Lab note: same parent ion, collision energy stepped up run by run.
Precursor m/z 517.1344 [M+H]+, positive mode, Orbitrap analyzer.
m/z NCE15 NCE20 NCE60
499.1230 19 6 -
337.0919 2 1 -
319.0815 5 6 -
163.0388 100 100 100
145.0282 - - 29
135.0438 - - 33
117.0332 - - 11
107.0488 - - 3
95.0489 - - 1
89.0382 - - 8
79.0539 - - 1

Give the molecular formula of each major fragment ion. 499.1230 C25H23O11+, 163.0388 C9H7O3+, 145.0282 C9H5O2+, 135.0438 C8H7O2+, 117.0332 C8H5O+. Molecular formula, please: C25H24O12. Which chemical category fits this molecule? Organooxygen compounds / Alcohols and polyols. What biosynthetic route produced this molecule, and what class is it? Shikimates and Phenylpropanoids > Phenylpropanoids (C6-C3) > Cinnamic acids and derivatives. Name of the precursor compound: Dicaffeoylquinic acid. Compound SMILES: c1c(C=CC(=O)OC2CC(O)(C(=O)O)CC(OC(=O)C=Cc3ccc(O)c(O)c3)C2O)ccc(O)c1O.
